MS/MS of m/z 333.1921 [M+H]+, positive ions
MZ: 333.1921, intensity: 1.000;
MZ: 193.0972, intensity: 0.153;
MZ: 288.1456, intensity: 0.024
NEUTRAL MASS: 332.1848
FORMULA: C17H24N4O3
SMILES: O=C1CC2(CCN(C(=O)CCc3nnc(C4CCCC4)o3)C2)CN1
INSTRUMENT: Orbitrap ID-X
COLLISION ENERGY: 15% (normalized)
